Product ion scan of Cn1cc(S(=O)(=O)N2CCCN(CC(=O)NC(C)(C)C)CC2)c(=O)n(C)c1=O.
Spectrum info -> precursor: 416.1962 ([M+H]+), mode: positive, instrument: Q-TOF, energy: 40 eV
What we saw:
strong (>30%): 315.1128
medium (5-30%): 111.0924 112.1004 203.0129 246.0550 272.0698 317.1125
weak (<5%): 132.0125 153.0665 167.0828 360.1322
CCS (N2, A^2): 196.9
